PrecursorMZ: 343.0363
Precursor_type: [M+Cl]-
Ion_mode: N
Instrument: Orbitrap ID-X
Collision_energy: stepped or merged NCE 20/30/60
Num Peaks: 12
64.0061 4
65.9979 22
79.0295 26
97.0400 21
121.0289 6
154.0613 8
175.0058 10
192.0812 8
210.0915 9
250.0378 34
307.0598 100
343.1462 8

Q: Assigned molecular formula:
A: C13H13ClN4O3
Q: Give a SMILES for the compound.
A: Cn1c(NC(=O)Nc2cccc(Cl)c2)cc(=O)n(C)c1=O
